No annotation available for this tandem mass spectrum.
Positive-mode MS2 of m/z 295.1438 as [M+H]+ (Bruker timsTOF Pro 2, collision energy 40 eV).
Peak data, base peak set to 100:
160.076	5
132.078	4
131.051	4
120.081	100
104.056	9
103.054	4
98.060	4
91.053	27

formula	C18H18N2O2
smiles	O=C(Cc1ccccc1)NCC(=O)N1CCc2ccccc21
